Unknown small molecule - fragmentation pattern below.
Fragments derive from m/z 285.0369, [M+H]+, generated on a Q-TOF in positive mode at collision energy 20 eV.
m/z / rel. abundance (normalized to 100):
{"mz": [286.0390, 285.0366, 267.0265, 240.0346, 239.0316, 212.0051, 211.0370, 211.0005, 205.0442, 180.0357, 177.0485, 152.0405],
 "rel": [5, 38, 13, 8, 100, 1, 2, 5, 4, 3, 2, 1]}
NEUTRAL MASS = 284.0289
PRECURSOR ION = C11H13N2O3S2+
FRAGMENTS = 267.0265 C11H11N2O2S2+, 239.0316 C10H11N2OS2+, 211.0005 C8H7N2OS2+, 180.0357 C8H8N2OS+
NEUTRAL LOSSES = H2O (water) to 267.0265, CH2O2 (formic acid (or H2O + CO)) to 239.0316
FORMULA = C11H12N2O3S2
SMILES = Cc1csc2nc(CSC(C)C(=O)O)cc(=O)n12
